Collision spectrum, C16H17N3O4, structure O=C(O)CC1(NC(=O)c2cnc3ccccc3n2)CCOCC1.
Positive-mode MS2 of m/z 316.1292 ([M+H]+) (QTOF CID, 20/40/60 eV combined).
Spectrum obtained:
```text
77.0391;2.8
102.0343;2.3
104.0499;6.5
119.0608;2.6
129.0449;8.4
131.0609;30.2
146.0719;6.3
157.0766;2.5
174.0668;36.3
185.0716;5.2
316.1296;100.0
```
CCS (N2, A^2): 177.4
